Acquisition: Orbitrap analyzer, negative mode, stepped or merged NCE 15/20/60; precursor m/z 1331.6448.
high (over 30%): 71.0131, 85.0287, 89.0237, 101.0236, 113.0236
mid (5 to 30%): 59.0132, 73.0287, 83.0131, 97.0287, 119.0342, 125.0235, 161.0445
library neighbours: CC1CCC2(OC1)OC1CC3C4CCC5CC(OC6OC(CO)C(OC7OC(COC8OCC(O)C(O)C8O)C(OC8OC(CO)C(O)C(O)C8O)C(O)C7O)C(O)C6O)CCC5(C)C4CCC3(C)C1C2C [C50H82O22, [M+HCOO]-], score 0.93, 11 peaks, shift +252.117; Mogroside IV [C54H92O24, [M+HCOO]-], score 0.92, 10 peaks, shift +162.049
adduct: [M+HCOO]-
formula: C60H102O29
fragments: 113.0236 C5H5O3-, 101.0236 C4H5O3-, 89.0237 C3H5O3-, 85.0287 C4H5O2-, 71.0131 C3H3O2-
diagnostic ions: 113.0236 = hexuronic-acid or hexose ring fragment, 59.0132 = acetate or sugar cross-ring ion
name: Isomogroside V
smiles: CC(CCC(OC1OC(COC2OC(CO)C(O)C(O)C2O)C(O)C(O)C1OC1OC(CO)C(O)C(O)C1O)C(C)(C)O)C1CCC2(C)C3CC=C4C(CCC(OC5OC(CO)C(OC6OC(CO)C(O)C(O)C6O)C(O)C5O)C4(C)C)C3(C)C(O)CC12C
